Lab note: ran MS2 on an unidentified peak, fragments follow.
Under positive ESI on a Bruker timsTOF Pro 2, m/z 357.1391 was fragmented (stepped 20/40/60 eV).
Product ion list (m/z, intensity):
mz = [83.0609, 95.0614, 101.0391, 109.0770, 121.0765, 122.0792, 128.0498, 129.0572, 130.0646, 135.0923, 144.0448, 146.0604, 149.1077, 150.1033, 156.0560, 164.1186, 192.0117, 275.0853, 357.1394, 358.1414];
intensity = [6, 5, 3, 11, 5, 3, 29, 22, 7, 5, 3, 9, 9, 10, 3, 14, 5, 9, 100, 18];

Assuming [M+H]+, subtracting the adduct gives 357.1391 - 1.0073 = 356.1318 Da for the neutral.
formula_candidates=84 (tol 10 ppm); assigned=C18H20N4O2S; error=+3.2 ppm; rdbe=11
Major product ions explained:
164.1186 C9H14N3+, loss of C9H7NO2S
150.1033 C8H12N3+, loss of C10H9NO2S
129.0572 C9H7N+, loss of C9H14N3O2S
128.0498 C9H6N+, loss of C9H15N3O2S
109.0770 C6H9N2+, loss of C12H12N2O2S
Annotated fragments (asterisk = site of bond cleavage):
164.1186 *N1CCCCC1c1ccnn1C
150.1033 *N1CCCCC1c1ccnn1*
129.0572 *c1cccc2cnccc12
128.0498 *c1cccc2cnccc12
Hence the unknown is c1cnn(C)c1C1CCCCN1S(=O)(=O)c1cccc2cnccc12, corresponding to C18H20N4O2S.
